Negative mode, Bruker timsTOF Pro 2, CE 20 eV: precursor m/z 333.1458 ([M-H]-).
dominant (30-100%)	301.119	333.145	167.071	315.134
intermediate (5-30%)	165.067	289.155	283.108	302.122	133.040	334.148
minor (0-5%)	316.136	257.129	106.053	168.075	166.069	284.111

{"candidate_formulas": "C17H22N2O5 (+0.6 ppm), C17H28ClFOS (-0.8 ppm), C14H26ClF3O3 (+2.5 ppm), C18H23FN2OS (+4.7 ppm), C15H21F3N2O3 (+7.9 ppm); 50 CHNOPSFCl formulas within 10 ppm", "formula": "C17H22N2O5", "precursor_ion": "C17H21N2O5-", "neutral_losses": "H2O (water) to 315.134; CH4O (methanol) to 301.119; CO2 (carbon dioxide) to 289.155", "smiles": "COC(=O)Nc1ccc(NC(=O)CC2(C(=O)O)CCCCC2)cc1", "name": "1-[({4-[(methoxycarbonyl)amino]phenyl}carbamoyl)methyl]cyclohexane-1-carboxylic acid"}
